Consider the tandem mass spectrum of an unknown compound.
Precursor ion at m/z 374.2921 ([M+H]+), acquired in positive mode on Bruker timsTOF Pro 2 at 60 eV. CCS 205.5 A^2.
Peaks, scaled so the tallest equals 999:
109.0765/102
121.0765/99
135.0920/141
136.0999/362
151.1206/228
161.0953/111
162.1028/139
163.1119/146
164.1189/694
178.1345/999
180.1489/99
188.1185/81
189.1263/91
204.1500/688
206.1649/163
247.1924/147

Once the [M+H]+ adduct is accounted for, M = 374.2921 - 1.0073 = 373.2848 Da.
Searched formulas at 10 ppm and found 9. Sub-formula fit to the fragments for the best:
C18H36FN5O2 -1.3 ppm, 11%
C21H35N5O +1.8 ppm, 92%
C19H40N3O2P -2.7 ppm, 11%
C16H35F4N5 +5.3 ppm, 8%
C18H39N5OS -7.3 ppm, 11%
The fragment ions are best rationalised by C21H35N5O (delta +1.8 ppm, RDBE 7).
Proposed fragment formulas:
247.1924 C14H23N4+, loss of C7H13NO
206.1649 C12H20N3+, loss of C9H16N2O
204.1500 C12H18N3+, loss of C9H18N2O
178.1345 C10H16N3+, loss of C11H20N2O
164.1189 C9H14N3+, loss of C12H22N2O
162.1028 C9H12N3+, loss of C12H24N2O
136.0999 C8H12N2+, loss of C13H24N3O
135.0920 C8H11N2+, loss of C13H25N3O
109.0765 C6H9N2+, loss of C15H27N3O
Pieces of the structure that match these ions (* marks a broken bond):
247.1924 *C(C)N1CCN(c2cc(C)nc(C(C)C)n2)CC1
206.1649 *CCN(CC*)c1cc(C)nc(C(C)C)n1
204.1500 *CCN(CC*)c1cc(C)nc(C(C)C)n1
136.0999 *c1cc(C)nc(C(C)C)n1
Answer: C21H35N5O, Cc1cc(N2CCN(C(C)C(=O)N3CCC(C)CC3)CC2)nc(C(C)C)n1
